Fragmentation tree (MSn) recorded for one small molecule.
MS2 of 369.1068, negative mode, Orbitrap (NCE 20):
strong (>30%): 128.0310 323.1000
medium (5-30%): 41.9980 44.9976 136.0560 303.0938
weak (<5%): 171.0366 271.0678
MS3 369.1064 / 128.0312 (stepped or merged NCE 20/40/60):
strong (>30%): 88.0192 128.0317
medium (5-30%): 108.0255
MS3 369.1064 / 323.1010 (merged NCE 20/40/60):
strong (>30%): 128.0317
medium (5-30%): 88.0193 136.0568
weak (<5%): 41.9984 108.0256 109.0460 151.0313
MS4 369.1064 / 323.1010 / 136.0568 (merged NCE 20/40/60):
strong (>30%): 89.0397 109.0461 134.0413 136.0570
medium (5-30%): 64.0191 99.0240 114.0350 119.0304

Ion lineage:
C17H16F3N2O4-, minus C11H12FNO4 gives C6H4F2N-
C17H16F3N2O4-, minus CH2O2 gives C16H14F3N2O2-, minus C8H7F2NO2 gives C8H7FN-
1. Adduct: [M+HCOO]-
2. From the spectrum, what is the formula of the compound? C16H15F3N2O2
3. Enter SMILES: Fc1cccc(F)c1NC(=O)NCC(OC)c1cccc(F)c1
